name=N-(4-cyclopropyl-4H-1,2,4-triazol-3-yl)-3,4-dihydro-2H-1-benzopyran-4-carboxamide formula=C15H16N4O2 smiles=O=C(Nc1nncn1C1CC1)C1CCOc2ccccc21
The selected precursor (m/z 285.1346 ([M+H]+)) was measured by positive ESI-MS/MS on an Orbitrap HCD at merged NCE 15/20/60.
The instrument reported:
(285.1346 100) C15H17N4O2+ / (105.0696 50) C8H9+ / (125.0817 44) C5H9N4+ / (133.0645 27) C9H9O+ / (41.0385 6) C3H5+ / (79.0539 4) C6H7+ / (103.0539 3) C8H7+ / (85.0506 2) C2H5N4+
